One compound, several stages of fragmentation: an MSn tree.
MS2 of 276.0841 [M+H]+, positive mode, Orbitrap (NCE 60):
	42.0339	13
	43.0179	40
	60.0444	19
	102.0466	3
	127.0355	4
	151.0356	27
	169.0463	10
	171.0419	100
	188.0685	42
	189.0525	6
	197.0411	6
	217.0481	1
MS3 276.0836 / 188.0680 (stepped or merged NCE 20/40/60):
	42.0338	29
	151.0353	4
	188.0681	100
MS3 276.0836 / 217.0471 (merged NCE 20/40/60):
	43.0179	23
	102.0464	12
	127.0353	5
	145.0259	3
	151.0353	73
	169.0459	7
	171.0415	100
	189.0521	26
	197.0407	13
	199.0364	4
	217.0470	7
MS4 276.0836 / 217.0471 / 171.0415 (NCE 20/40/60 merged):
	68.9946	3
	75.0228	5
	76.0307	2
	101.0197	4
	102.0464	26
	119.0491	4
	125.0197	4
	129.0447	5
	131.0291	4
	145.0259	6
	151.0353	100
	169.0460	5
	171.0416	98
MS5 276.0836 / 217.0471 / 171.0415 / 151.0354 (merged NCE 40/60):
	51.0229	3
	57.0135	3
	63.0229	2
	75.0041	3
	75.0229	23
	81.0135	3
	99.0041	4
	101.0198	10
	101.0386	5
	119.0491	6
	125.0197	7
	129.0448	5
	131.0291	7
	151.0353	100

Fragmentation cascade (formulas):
C12H13F3NO3+, minus C3H4O3 gives C9H9F3N+
C12H13F3NO3+, minus C2H5NO gives C10H8F3O2+, minus CH2O2 gives C9H6F3+, minus FH gives C9H5F2+
Based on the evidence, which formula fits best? C12H12F3NO3. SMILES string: CC(=O)NC(C)(C(=O)O)c1cccc(C(F)(F)F)c1.
